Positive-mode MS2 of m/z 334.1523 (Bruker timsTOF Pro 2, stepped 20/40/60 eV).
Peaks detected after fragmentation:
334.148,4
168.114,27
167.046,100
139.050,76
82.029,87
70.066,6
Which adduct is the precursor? [M+H]+. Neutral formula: C15H19N5O4. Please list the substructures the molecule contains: amide, pyrrolidine, pyrimidine. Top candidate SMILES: CCc1nc(C2CCCN2C(=O)Cn2ccc(=O)n(C)c2=O)no1.
